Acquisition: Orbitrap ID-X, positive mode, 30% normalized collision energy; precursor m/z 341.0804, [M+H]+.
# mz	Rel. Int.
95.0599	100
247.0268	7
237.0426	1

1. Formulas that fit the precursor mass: C14H22ClFO2S2 (-0.7 ppm), C10H13ClN10S (-0.8 ppm), C17H13ClN4O2 (+1.2 ppm), C11H17FN2O7S (-2.7 ppm), C15H14F6S (+3.2 ppm); 61 CHNOPSFCl formulas within 5 ppm
2. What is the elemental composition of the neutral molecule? C17H13ClN4O2
3. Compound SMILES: O=C(Cn1cnc(-c2ccc(Cl)cc2)cc1=O)Nc1ccncc1
